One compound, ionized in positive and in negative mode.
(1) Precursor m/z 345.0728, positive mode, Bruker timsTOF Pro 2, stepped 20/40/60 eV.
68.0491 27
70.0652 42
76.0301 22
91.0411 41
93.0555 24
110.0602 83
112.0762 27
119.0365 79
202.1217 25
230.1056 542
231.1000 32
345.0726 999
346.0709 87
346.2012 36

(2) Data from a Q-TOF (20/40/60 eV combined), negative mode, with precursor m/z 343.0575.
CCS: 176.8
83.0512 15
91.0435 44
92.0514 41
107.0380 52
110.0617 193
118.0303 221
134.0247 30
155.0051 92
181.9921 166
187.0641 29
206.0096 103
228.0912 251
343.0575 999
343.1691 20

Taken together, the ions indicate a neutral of 344.0655 from 345.0728 as [M+H]+; 344.0648 from 343.0575 as [M-H]-.
{"formula": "C14H14F2N2O4S", "fragments": "from the [M-H]- precursor, 206.0096 C7H6F2NO2S-; 181.9921 C7H4NO3S-; 134.0247 C7H4NO2-; 118.0303 C7H4NO-; 107.0380 C6H5NO-", "smiles": "Cc1noc(C)c1CC(=O)Nc1ccc(S(=O)(=O)C(F)F)cc1"}
